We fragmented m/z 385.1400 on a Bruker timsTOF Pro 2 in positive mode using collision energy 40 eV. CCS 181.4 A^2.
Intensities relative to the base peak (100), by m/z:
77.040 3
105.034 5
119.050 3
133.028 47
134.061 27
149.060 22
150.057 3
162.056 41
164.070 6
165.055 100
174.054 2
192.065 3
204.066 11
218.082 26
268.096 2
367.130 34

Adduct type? [M+H]+. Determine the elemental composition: C20H20N2O6. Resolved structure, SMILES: COc1ccc(CNC(=O)CCN2C(=O)COc3ccccc32)cc1C(=O)O.
